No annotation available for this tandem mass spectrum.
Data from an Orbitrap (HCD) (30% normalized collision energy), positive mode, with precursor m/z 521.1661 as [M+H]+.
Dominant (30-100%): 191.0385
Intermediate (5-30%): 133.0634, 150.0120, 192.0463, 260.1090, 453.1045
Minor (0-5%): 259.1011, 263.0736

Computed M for [M+H]+: 521.1661 - 1.0073 = 520.1588
Elemental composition C27H28N4O3S2 (-2.8 ppm, RDBE 16), picked from 255 formulas within 5 ppm.
Annotated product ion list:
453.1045 C22H21N4O3S2+, loss of C5H8
259.1011 C13H15N4S+, loss of C14H14O3S
192.0463 C8H8N4S+, loss of C19H21O3S
191.0385 C8H7N4S+, loss of C19H22O3S
Portions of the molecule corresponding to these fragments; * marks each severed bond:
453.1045 *Sc1nnc(COc2ccc(-c3ccc(S(C)(=O)=O)cc3)c(C)c2)n1-c1cccnc1
259.1011 *Cc1nnc(SC2CCCC2)n1-c1cccnc1
192.0463 *Cc1nnc(S*)n1-c1cccnc1
191.0385 *Cc1nnc(S*)n1-c1cccnc1
Verdict: Cc1cc(OCc2nnc(SC3CCCC3)n2-c2cccnc2)ccc1-c1ccc(S(C)(=O)=O)cc1 (formula C27H28N4O3S2).
